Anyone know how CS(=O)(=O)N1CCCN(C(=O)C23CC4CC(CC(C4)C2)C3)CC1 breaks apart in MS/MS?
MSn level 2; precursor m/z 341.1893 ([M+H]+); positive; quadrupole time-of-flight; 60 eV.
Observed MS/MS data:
strong (>30%): 135.1180 [C10H15+]
medium (5-30%): 93.0708 [C7H9+] 107.0865 [C8H11+] 79.0545 [C6H7+]
weak (<5%): 77.0391 81.0704 [C6H9+] 91.0548
Ion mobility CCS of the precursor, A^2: 174.8
